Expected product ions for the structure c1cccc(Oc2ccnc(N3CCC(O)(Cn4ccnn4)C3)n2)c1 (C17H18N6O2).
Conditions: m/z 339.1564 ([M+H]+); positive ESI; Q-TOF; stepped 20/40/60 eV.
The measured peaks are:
339.1572 100
200.0824 85
171.0559 63
252.1136 20
131.0609 17
77.0395 14
270.1243 13
240.1136 11
188.0823 9
214.0982 5
212.0824 5
144.0454 5
254.1290 4
CCS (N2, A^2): 177.4
